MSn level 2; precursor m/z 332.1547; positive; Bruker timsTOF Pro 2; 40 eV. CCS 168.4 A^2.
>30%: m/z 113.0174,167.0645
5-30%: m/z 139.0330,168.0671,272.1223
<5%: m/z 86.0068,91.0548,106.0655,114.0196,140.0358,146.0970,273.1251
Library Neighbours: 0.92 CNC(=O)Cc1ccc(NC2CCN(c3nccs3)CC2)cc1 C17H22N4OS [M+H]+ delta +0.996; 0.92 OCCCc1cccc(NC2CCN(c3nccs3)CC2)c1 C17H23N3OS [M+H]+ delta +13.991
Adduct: [M+H]+
Formula: C16H21N5OS
Rdbe: 9
Smiles: NC(=O)NCc1ccc(NC2CCN(c3nccs3)CC2)cc1
